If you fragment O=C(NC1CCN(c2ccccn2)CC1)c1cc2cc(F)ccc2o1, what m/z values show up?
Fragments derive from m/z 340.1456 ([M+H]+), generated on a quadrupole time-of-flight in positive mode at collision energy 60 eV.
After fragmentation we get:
```
78.034: 52 = C5H4N+
80.050: 4 = C5H6N+
105.045: 2 = C6H5N2+
106.066: 3
107.030: 8 = C7H4F+
107.061: 100 = C6H7N2+
116.050: 4
119.060: 5 = C7H7N2+
131.060: 3 = C8H7N2+
132.069: 5 = C8H8N2+
133.076: 28 = C8H9N2+
145.077: 4 = C9H9N2+
146.084: 3 = C9H10N2+
159.092: 3 = C10H11N2+
161.108: 3
163.019: 10 = C9H4FO2+
```
CCS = 184.7
